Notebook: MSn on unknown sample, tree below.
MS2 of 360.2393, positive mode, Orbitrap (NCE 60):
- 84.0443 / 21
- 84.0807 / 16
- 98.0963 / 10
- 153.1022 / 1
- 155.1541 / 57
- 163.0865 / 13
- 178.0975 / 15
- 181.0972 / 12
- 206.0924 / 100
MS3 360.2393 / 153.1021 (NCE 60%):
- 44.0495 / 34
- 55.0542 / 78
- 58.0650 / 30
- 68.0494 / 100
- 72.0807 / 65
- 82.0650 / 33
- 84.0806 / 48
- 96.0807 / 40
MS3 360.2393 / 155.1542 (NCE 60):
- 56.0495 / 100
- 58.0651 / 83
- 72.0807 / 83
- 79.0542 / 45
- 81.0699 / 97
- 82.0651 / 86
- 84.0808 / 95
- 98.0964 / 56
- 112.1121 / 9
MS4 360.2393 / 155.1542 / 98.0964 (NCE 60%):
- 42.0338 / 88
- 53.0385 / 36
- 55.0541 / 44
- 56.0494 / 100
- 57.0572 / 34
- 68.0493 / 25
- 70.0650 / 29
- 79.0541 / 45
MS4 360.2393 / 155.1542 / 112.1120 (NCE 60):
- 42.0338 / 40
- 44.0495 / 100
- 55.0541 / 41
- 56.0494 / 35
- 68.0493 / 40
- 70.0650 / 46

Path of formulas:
C19H30N5O2+, minus C11H17N3O gives C8H13N2O+
C19H30N5O2+, minus C10H11N3O2 gives C9H19N2+, minus C3H7N gives C6H12N+
C19H30N5O2+, minus C10H11N3O2 gives C9H19N2+, minus C2H5N gives C7H14N+
- Give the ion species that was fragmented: [M+H]+
- Assigned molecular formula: C19H29N5O2
- SMILES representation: CCN1CCC2CCC(C1)N2C(=O)Nc1ccc(N2CCOCC2)cn1
